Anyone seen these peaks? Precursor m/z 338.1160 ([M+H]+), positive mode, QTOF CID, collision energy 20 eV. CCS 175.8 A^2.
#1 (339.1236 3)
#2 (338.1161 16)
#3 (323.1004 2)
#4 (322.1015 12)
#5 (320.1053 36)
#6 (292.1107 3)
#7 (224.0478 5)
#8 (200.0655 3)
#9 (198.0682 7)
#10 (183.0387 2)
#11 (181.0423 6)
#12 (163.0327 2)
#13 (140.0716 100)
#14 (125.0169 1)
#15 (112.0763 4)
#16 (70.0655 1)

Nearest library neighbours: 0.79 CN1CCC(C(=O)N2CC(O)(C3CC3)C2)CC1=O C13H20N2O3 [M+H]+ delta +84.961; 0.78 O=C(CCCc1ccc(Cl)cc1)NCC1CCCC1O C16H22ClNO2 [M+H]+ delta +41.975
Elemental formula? C17H20ClNO4
Exercise: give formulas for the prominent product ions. 320.1053 C17H19ClNO3+, 198.0682 C10H13ClNO+, 140.0716 C7H10NO2+
Neutral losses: H2O (water) to 320.1053
What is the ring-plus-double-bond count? 8
Elucidated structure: O=C(O)CC1(CC(=O)N2CCC(O)C2c2ccc(Cl)cc2)CC1
